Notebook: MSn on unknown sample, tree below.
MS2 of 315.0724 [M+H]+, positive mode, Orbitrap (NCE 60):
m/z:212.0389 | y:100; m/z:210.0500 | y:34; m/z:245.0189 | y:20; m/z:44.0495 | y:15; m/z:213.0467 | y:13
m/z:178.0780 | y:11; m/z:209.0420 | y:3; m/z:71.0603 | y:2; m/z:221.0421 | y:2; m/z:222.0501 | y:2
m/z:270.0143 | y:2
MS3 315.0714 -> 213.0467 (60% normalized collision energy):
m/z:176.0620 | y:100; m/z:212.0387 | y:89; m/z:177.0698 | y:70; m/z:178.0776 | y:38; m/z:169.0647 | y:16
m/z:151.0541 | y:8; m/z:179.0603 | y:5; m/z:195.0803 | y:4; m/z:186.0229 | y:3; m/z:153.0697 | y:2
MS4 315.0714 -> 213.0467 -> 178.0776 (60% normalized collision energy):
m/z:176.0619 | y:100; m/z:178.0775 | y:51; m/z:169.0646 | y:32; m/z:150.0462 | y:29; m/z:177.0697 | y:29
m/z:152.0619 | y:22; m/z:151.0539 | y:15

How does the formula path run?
C17H16ClN2S+ -(C3H6N2S)-> C14H10Cl+ -(Cl)-> C14H10+
{"formula": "C17H15ClN2S", "smiles": "Clc1ccc2c(c1)C(C1=NCCN1)c1ccccc1CS2"}
